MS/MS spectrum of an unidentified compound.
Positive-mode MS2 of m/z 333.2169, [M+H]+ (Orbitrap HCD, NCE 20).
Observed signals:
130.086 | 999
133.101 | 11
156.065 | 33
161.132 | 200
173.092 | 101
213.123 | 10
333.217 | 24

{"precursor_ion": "C19H29N2O3+", "fragments": "173.092 C7H13N2O3+, 161.132 C12H17+, 156.065 C7H10NO3+, 130.086 C6H12NO2+", "formula": "C19H28N2O3", "name": "N-{1-[4-(propan-2-yl)phenyl]propyl}-3,9-dioxa-7-azabicyclo[3.3.1]nonane-7-carboxamide", "smiles": "CCC(NC(=O)N1CC2COCC(C1)O2)c1ccc(C(C)C)cc1"}
